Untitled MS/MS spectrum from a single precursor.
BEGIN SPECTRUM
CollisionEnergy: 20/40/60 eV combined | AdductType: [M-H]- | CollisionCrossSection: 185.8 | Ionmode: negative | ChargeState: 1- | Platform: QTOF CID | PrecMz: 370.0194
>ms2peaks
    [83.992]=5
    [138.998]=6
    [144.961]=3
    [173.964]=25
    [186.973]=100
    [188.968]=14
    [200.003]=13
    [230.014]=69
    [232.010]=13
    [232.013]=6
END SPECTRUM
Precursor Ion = C15H14Cl2N3O2S-
Fragments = 230.014 C10H10Cl2NO-; 186.973 C8H5Cl2O-; 144.961 C6H3Cl2-; 138.998 C5H3N2OS-; 83.992 C3H2NS-
Formula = C15H15Cl2N3O2S
Groups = urea, benzene ring, morpholine, thiazole, aryl chloride
Smiles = O=C(NCc1nccs1)N1CCOC(c2ccc(Cl)c(Cl)c2)C1
